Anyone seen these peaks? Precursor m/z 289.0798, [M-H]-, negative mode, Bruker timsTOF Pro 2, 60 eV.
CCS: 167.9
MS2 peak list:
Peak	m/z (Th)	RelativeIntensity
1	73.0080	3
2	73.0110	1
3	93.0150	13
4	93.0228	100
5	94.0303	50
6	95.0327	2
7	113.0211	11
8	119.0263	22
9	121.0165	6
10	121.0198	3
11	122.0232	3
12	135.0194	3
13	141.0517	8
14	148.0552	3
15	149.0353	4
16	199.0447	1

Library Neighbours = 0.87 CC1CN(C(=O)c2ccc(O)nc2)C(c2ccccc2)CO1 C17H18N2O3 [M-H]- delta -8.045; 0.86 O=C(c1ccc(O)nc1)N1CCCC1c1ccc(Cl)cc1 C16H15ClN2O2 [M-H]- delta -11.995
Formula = C15H12F2N2O2
Fragments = 149.0353 C7H5N2O2-, 141.0517 C8H7F2-, 122.0232 C6H4NO2-, 121.0165 C6H3NO2-, 113.0211 C6H3F2-, 94.0303 C5H4NO-, 93.0150 C6H2F-, 73.0080 C6H-
Smiles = N1(C(=O)c2ccc(O)nc2)CCc2c(F)ccc(F)c2C1
